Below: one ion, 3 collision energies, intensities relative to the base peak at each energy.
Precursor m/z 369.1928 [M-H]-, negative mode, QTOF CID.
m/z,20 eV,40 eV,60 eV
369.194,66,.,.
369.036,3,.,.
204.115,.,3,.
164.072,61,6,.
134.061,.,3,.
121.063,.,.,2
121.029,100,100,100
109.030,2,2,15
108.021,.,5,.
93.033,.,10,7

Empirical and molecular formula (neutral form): C20H26N4O3
Report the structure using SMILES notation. Cn1cc(NC(=O)N2CCOc3cc(O)ccc3C2)c(C2CCCCC2)n1
Title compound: N-(3-cyclohexyl-1-methyl-1H-pyrazol-4-yl)-8-hydroxy-2,3,4,5-tetrahydro-1,4-benzoxazepine-4-carboxamide
